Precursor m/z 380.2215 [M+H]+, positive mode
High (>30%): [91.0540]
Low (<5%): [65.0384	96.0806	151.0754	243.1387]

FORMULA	C24H29NO3
FRAGMENTS	151.0754 C9H11O2+, 91.0540 C7H7+
RDBE	11
CLASS	Piperidines / Benzylpiperidines
SMILES	C(C1CCN(Cc2ccccc2)CC1)C1Cc2cc(OC)c(OC)cc2C1=O
NAME	donepezil
INSTRUMENT	Orbitrap ID-X
COLLISION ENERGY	NCE 60
